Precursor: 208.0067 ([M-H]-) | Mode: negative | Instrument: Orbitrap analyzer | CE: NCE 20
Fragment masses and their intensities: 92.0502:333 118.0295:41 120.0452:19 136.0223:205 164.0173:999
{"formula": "C9H7NO3S", "smiles": "O=C(O)Cn1sc(=O)c2ccccc21"}
